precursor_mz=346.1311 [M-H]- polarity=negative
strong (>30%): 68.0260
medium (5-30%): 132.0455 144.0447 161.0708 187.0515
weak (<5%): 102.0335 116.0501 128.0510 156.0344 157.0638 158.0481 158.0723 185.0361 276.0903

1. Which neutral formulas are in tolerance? C19H17N5O2 (+0.4 ppm), C12H22F4N3O2P (-0.6 ppm), C10H20F3N5O5 (-9.4 ppm); 60 CHNOPSFCl formulas within 10 ppm
2. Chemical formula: C19H17N5O2
3. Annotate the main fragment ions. 187.0515 C10H7N2O2-; 161.0708 C9H9N2O-; 158.0723 C9H8N3-; 144.0447 C9H6NO-; 132.0455 C8H6NO-; 68.0260 C2H2N3-
4. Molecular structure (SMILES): O=C(Nc1ccc2c(c1)C(=O)NCC2)c1ccc(Cn2cncn2)cc1
5. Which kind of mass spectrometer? Bruker timsTOF Pro 2
6. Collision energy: 60 eV
7. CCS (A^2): 193.1
